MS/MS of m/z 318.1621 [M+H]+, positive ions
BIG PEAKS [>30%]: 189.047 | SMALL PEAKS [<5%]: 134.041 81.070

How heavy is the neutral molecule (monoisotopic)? 317.1540. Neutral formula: C17H20FN3O2. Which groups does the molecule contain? amide; methoxy; benzene ring; pyrazole; aryl fluoride. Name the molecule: 1-(3-fluorophenyl)-N-[(1R,2R)-2-methoxycyclohexyl]-1H-pyrazole-3-carboxamide. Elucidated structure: n1(-c2cccc(F)c2)ccc(C(=O)NC2CCCCC2OC)n1. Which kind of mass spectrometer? Bruker timsTOF Pro 2. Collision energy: 40 eV. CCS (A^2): 176.4.
